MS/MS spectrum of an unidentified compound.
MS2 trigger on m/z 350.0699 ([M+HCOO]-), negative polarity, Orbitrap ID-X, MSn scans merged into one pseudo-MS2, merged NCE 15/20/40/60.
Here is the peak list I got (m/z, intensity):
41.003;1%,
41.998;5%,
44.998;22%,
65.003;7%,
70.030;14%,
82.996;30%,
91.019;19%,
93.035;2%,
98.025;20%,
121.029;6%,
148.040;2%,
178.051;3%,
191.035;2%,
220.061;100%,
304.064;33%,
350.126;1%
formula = C15H15NO4S
smiles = CC(O)(CNC(=O)c1ccc2c(c1)OCO2)c1cccs1
